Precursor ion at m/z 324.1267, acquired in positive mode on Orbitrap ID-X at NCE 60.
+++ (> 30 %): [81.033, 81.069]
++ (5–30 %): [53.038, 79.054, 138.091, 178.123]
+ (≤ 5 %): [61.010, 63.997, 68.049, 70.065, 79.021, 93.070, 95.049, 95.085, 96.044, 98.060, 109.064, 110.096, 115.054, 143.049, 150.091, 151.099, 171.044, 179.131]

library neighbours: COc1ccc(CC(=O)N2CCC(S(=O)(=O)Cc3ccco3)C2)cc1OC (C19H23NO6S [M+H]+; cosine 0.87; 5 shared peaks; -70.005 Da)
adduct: [M+H]+
formula: C16H21NO4S
fragments: 138.091 C8H12NO+; 81.069 C6H9+; 81.033 C5H5O+; 79.054 C6H7+; 53.038 C4H5+
groups: amide; sulfone; pyrrolidine; furan
smiles: c1ccc(CS(=O)(=O)C2CCN(C(=O)C3CC=CCC3)C2)o1
